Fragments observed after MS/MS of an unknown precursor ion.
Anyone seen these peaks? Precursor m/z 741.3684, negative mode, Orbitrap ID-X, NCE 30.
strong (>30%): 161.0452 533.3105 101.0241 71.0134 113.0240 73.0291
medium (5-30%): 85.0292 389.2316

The [M+HCOO]- assignment implies a neutral mass of 741.3684 - 44.9982 = 696.3702 Da.
Q: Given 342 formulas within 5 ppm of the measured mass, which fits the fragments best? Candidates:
C33H56N6O6S2 -0.1 ppm, 100%
C44H48F4N2O -0.1 ppm, 100%
C42H45FN8O +0.2 ppm, 100%
C34H46F6N8O +0.5 ppm, 100%
C36H56O13 -2.7 ppm, 100%
Rather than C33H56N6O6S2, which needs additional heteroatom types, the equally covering C36H56O13 is selected (-2.7 ppm, RDBE 9).
Subformula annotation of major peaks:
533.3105 C30H45O8-, loss of C7H12O7
389.2316 C23H33O5-, loss of C14H24O10
161.0452 C6H9O5-, loss of C31H48O10
113.0240 C5H5O3-, loss of C32H52O12; hexuronic-acid or hexose ring fragment
101.0241 C4H5O3-, loss of C33H52O12
85.0292 C4H5O2-, loss of C33H52O13
73.0291 C3H5O2-, loss of C34H52O13
71.0134 C3H3O2-, loss of C34H54O13
Candidate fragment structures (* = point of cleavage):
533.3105 *OC1C(C)OC(OC2CCC3(C)C4CCC5(C)C(C6=CC(=O)OC6)CCC5(O)C4CCC3(O)C2)CC1OC
389.2316 *OC1CCC2(C)C3CCC4(C)C(C5=CC(=O)OC5)CCC4(O)C3CCC2(O)C1
161.0452 *C1OC(CO)C(O)C(O)C1O
101.0241 *C(O)C(O)C(*)CO
What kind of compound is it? Lipids and lipid-like molecules > Steroids and steroid derivatives > Steroid lactones
Which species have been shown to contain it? Periploca sepium, Periploca graeca, Periploca forrestii
The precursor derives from Periplocin (C36H56O13), SMILES COC1CC(OC2CCC3(C)C4CCC5(C)C(C6=CC(=O)OC6)CCC5(O)C4CCC3(O)C2)OC(C)C1OC1OC(CO)C(O)C(O)C1O.
